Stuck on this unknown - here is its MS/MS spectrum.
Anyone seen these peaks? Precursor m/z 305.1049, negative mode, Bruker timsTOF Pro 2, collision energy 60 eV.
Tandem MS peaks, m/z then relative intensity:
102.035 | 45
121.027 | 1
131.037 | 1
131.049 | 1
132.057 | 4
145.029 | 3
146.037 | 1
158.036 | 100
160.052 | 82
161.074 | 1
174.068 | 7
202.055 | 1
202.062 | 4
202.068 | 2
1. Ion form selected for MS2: [M-H]-
2. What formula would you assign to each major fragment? 202.062 C10H8N3O2-, 174.068 C9H8N3O-, 160.052 C8H6N3O-, 158.036 C8H4N3O-, 132.057 C7H6N3-, 102.035 C7H4N-
3. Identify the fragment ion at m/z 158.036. C8H4N3O-
4. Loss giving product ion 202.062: C7H5N
5. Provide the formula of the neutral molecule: C17H14N4O2
6. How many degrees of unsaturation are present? 13
7. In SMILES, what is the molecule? Cc1ccc(-c2n[nH]c(NC(=O)c3cccc(C#N)c3)c2C)o1
